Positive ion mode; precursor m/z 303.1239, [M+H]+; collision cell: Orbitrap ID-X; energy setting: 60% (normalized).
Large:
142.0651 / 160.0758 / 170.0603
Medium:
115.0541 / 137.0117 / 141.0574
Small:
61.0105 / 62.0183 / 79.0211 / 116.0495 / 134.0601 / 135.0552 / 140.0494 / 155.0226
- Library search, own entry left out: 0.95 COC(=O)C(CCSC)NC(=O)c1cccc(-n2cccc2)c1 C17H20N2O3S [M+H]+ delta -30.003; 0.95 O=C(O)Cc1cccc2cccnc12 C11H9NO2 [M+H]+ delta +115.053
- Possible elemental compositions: C18H14N4O (-0.5 ppm), C12H19ClF4N2 (-2.2 ppm), C11H11FN10 (+4.7 ppm); 23 CHNOPSFCl formulas within 5 ppm
- What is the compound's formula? C18H14N4O
- Which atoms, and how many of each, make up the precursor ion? C18H15N4O+
- Compute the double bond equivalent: 14
- Name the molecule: MKI-1
- Tentative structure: O=C(Nc1nc2ccccc2[nH]1)c1cccc(-n2cccc2)c1
